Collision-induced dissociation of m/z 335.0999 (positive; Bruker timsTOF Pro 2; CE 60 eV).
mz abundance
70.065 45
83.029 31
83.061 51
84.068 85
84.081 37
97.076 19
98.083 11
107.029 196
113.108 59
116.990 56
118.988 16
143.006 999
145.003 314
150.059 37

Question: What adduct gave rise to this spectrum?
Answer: [M+H]+
Question: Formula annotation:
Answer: C14H20ClFN2O2S
Question: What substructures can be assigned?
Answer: sulfone; tertiary amine; benzene ring; piperazine; aryl fluoride; aryl chloride
Question: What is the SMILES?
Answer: CS(=O)(=O)CCN1CCN(Cc2ccc(Cl)c(F)c2)CC1
